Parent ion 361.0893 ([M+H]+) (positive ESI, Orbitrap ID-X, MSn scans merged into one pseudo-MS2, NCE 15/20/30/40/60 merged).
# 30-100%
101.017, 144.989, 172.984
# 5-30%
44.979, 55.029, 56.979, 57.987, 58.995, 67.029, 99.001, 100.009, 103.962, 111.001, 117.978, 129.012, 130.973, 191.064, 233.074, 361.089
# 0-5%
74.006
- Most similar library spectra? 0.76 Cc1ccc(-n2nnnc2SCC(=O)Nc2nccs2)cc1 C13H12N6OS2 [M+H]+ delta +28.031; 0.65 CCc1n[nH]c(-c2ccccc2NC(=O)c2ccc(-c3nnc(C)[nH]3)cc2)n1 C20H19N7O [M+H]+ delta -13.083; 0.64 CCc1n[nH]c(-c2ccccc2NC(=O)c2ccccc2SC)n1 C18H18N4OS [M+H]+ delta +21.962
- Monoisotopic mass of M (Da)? 360.0827
- Provide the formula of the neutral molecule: C15H16N6OS2
- What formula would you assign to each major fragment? 172.984 C5H5N2OS2+; 144.989 C4H5N2S2+; 101.017 C3H5N2S+
- What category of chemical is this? Tetrazoles
- Which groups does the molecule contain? amide, thioether, benzene ring, thiazole
- What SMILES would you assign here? Cc1cc(C)c(-n2nnnc2SCC(=O)Nc2nccs2)c(C)c1
